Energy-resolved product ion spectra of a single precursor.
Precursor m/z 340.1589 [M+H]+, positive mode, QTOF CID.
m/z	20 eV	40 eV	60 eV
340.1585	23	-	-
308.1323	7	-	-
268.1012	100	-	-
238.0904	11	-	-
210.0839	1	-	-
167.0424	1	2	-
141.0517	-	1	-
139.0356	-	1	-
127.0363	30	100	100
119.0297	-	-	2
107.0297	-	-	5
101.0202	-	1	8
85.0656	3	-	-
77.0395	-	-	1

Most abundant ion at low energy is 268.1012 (C11H12F2N5O+); at high energy it is 127.0363 (C7H5F2+).
fragments	268.1012 C11H12F2N5O+; 238.0904 C10H10F2N5+; 127.0363 C7H5F2+
formula	C15H19F2N5O2
smiles	N1(c2nnnn2Cc2ccc(F)c(F)c2)CCOC(C)(COC)C1
